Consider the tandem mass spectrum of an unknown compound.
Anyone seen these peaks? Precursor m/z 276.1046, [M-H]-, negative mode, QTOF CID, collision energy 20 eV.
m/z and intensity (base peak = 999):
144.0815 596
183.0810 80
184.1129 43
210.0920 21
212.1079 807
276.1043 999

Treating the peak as [M-H]- leaves a neutral of 276.1046 + 1.0073 = 277.1119 Da.
21 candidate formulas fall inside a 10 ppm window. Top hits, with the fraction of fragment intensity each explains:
C15H16FNO3 +1.6 ppm, 100%
C18H15NO2 +5.8 ppm, 100%
C15H19NO2S -6.4 ppm, 100%
C8H13F2N7O2 +7.2 ppm, 100%
C13H16ClN5 +8.9 ppm, 100%
The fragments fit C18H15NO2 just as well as C15H16FNO3, but the true formula is C15H16FNO3 (+1.6 ppm, RDBE 8).
What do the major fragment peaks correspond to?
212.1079 C14H14NO-, loss of CHFO2
184.1129 C13H14N-, loss of C2HFO3
144.0815 C10H10N-, loss of C5H5FO3
Identification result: 1-({[1-(2-fluorophenyl)cyclopropyl]methyl}carbamoyl)cyclopropane-1-carboxylic acid (C15H16FNO3) with SMILES O=C(O)C1(C(=O)NCC2(c3ccccc3F)CC2)CC1.
